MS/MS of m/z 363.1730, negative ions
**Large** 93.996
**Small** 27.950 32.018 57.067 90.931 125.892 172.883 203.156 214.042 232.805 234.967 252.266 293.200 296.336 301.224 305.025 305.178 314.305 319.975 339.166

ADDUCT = [M-H]-
FORMULA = C19H28N2O3S
PRECURSOR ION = C19H27N2O3S-
FRAGMENTS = 93.996 CH4NO2S-
SMILES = CC1(C(=O)N2CCC(CNS(C)(=O)=O)CC2)CCc2ccccc2C1
INSTRUMENT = Bruker timsTOF Pro 2
COLLISION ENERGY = 60 eV
CCS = 216.0
